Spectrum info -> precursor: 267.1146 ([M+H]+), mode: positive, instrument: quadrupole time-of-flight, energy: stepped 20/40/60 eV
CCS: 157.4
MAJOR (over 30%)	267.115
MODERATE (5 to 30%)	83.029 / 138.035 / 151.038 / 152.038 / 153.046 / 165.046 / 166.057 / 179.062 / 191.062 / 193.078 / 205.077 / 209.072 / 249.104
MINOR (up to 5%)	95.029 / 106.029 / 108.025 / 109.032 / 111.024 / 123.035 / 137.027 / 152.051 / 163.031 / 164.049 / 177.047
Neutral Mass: 266.1067
Neutral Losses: H2O (water) to 249.104
Formula: C13H15FN2O3
Rdbe: 7
Groups: alcohol, benzene ring, morpholine, aryl fluoride
Smiles: CC1CN(c2nc3c(F)cccc3o2)CC(CO)O1
Name: [4-(4-fluoro-1,3-benzoxazol-2-yl)-6-methylmorpholin-2-yl]methanol
